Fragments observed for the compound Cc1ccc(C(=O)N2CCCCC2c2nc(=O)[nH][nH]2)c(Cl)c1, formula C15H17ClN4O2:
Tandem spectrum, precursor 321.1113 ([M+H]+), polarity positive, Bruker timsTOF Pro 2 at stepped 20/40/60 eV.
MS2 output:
mz[89.039] = 11 (C7H5+)
mz[99.000] = 5
mz[120.081] = 2 (C8H10N+)
mz[121.065] = 2 (C8H9O+)
mz[125.016] = 33 (C7H6Cl+)
mz[153.010] = 100 (C8H6ClO+)
mz[321.112] = 17 (C15H18ClN4O2+)
CCS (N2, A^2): 171.1
